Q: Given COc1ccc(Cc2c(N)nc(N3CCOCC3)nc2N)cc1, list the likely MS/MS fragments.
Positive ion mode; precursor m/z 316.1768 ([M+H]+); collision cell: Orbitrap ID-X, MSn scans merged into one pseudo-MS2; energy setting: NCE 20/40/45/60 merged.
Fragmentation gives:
| m/z | rel. int. | ion |
|---|---|---|
| 69.0446 | 9 |  |
| 79.0289 | 8 |  |
| 96.0555 | 16 |  |
| 113.0708 | 4 |  |
| 121.0647 | 4 | C8H9O+ |
| 123.0664 | 3 | C5H7N4+ |
| 164.0930 | 14 | C7H10N5+ |
| 208.1193 | 100 | C9H14N5O+ |
| 272.1507 | 5 | C14H18N5O+ |
| 316.1767 | 50 | C16H22N5O2+ |
